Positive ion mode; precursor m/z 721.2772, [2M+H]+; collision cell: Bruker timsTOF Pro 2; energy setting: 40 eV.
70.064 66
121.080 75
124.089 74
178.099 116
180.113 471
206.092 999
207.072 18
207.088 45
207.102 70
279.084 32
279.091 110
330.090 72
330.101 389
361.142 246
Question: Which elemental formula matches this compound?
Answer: C18H21ClN4O2
Question: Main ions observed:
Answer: 330.101 C17H17ClN3O2+; 206.092 C10H12N3O2+; 180.113 C9H14N3O+; 124.089 C6H10N3+; 70.064 C4H8N+
Question: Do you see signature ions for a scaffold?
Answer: 70.064 = pyrrolinium (proline/pyrrolidine immonium)
Question: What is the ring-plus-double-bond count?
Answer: 10
Question: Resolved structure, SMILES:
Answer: CN1C(=O)CC(C(=O)NCCc2cccc(Cl)c2)C1c1cnn(C)c1
